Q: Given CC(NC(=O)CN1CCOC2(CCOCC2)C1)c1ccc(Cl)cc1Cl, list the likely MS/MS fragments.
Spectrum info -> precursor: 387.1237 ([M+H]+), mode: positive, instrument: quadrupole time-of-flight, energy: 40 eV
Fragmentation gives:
(72.0451,4%) <C3H6NO+>, (74.0604,3%) <C3H8NO+>, (97.0653,12%) <C6H9O+>, (101.0715,14%) <C4H9N2O+>,
(125.0842,7%) <C7H11NO+>, (137.0159,13%) <C8H6Cl+>, (170.1185,63%) <C9H16NO2+>, (172.9928,100%) <C8H7Cl2+>,
(273.0562,3%) <C12H15Cl2N2O+>
Collision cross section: 192.4
